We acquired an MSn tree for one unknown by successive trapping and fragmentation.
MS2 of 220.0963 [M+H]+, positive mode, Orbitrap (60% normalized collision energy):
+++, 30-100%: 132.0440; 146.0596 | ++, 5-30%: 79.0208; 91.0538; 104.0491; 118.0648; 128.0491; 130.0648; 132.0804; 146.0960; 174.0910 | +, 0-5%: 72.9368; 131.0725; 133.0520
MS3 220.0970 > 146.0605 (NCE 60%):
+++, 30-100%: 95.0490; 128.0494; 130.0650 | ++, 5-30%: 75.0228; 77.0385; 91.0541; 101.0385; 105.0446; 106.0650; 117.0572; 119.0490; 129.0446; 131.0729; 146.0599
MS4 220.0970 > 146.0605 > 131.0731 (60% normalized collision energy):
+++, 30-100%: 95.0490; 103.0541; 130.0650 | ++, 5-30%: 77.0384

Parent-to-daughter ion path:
C12H14NO3+ -(C3H6O2)-> C9H8NO+
Question: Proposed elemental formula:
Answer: C12H13NO3
Question: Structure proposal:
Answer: O=C(O)CCC1Cc2ccccc2NC1=O
